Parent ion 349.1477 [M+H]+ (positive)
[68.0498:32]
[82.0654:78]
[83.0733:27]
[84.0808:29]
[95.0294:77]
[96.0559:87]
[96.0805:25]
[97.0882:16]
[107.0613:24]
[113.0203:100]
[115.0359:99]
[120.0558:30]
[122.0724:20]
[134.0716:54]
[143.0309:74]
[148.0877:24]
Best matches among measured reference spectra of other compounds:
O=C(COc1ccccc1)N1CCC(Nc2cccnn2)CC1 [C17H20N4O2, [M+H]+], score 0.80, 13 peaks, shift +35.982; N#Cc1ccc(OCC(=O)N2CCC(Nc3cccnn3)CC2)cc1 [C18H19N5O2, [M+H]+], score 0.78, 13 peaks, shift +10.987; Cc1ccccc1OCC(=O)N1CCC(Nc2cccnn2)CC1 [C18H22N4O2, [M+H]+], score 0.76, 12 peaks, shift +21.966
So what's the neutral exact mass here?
348.1398
Which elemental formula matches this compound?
C17H18F2N4O2
Motif-indicating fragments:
84.0808 = tetrahydropyridinium (piperidine type)
Unsaturation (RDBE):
10
Elucidated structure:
O=C(COc1ccc(F)cc1F)N1CCC(Nc2cccnn2)CC1
Which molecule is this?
2-(2,4-difluorophenoxy)-1-{4-[(pyridazin-3-yl)amino]piperidin-1-yl}ethan-1-one
MS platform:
Bruker timsTOF Pro 2
Energy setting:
60 eV
Collision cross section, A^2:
173.9
